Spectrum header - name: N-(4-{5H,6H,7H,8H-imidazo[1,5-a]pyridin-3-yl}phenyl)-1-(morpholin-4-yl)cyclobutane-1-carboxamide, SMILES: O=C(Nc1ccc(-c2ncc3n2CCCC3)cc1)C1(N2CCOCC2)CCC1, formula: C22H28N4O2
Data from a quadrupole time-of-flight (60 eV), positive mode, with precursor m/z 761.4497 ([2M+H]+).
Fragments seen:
strong (>30%): 381.2301 [C22H29N4O2+]
medium (5-30%): 214.1351 [C13H16N3+] 240.1143 [C14H14N3O+] 353.1987 [C20H25N4O2+]
